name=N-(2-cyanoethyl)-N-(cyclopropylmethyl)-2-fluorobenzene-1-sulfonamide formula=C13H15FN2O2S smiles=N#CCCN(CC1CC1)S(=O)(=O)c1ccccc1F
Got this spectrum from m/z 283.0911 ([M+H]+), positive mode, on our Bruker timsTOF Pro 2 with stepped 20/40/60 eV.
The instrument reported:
75.023 -- 200 (C6H3+)
95.029 -- 901 (C6H4F+)
96.081 -- 494 (C6H10N+)
106.066 -- 192 (C7H8N+)
108.081 -- 930 (C7H10N+)
158.991 -- 548 (C6H4FO2S+)
283.092 -- 999 (C13H16FN2O2S+)
